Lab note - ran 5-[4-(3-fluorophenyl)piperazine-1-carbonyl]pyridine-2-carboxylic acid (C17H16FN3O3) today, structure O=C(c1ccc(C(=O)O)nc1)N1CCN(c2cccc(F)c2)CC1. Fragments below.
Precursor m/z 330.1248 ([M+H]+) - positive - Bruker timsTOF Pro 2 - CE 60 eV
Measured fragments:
mass <- c(76.0182, 78.0340, 95.0295, 104.0133, 109.0451, 122.0241, 122.0403, 136.0559, 137.0628, 138.0717, 150.0717, 165.0830)
rel_int <- c(16, 52, 38, 18, 18, 27, 100, 40, 22, 49, 36, 20)
label <- c("C5H2N+", "C5H4N+", "C6H4F+", "C6H2NO+", "C7H6F+", "C6H4NO2+", "C7H5FN+", "C8H7FN+", NA, "C8H9FN+", "C9H9FN+", "C9H10FN2+")
CCS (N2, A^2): 178.7
